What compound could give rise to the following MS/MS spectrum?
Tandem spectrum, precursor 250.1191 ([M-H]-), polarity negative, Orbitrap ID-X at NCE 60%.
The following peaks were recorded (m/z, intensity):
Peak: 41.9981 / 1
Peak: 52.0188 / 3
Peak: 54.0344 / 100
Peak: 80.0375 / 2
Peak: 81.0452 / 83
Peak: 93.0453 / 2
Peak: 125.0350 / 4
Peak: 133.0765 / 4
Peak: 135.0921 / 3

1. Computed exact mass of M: 251.1270
2. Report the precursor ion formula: C12H16N3O3-
3. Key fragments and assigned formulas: 133.0765 C8H9N2-; 81.0452 C4H5N2-; 54.0344 C3H4N-; 52.0188 C3H2N-
4. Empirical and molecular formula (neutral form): C12H17N3O3
5. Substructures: carboxylic acid; lactam; pyrazole
6. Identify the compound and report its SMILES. CCN1C(=O)CCC(C(=O)O)C1c1ccnn1C
